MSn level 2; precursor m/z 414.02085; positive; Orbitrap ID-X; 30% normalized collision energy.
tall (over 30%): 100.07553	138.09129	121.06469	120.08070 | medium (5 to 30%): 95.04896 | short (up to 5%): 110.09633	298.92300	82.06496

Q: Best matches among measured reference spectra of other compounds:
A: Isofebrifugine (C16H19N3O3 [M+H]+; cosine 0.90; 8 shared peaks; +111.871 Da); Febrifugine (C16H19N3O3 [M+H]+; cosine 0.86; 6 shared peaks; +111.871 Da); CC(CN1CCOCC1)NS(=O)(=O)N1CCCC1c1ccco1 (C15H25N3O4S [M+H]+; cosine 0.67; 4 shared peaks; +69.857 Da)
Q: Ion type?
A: [M+H]+
Q: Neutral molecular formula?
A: C16H17BrClN3O3
Q: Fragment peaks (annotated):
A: 138.09129 C8H12NO+; 121.06469 C8H9O+; 100.07553 C5H10NO+
Q: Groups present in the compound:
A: ketone, alcohol, secondary amine, benzene ring, piperidine, pyrimidine, aryl chloride
Q: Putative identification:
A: Halofuginone
Q: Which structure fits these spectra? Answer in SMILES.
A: O=C(CC1NCCCC1O)Cn1cnc2cc(Br)c(Cl)cc2c1=O
Q: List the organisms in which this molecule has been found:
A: Hydrangea febrifuga
